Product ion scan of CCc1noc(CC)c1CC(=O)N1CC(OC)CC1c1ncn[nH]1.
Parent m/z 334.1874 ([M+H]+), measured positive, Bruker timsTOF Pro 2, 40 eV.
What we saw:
HIGH (above 30% of base peak): 68.050 [C4H6N+], 70.040 [C2H4N3+], 100.076 [C5H10NO+], 110.061 [C6H8NO+], 120.057 [C6H6N3+], 137.083 [C6H9N4+], 138.092 [C8H12NO+], 169.109 [C7H13N4O+]
MID (5-30%): 74.061 [C3H8NO+], 82.065 [C5H8N+], 96.056 [C4H6N3+], 135.068 [C6H7N4+]
LOW (below 5%): 110.097 [C7H12N+], 166.086 [C9H12NO2+], 183.113 [C9H15N2O2+]
